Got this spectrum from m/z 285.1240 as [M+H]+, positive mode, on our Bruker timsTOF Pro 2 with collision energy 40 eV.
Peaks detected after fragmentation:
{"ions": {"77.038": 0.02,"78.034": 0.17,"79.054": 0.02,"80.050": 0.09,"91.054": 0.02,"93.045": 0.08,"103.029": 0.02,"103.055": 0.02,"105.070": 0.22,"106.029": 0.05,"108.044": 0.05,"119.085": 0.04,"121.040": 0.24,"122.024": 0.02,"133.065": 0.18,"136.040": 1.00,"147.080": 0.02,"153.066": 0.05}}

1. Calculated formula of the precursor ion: C16H17N2O3+
2. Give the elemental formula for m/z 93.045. C5H5N2+
3. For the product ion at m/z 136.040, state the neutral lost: C9H11NO
4. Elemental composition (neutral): C16H16N2O3
5. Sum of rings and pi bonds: 10
6. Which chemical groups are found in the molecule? amide; methoxy; benzene ring; pyridine
7. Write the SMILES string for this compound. COc1ncccc1C(=O)NC1CCOc2ccccc21
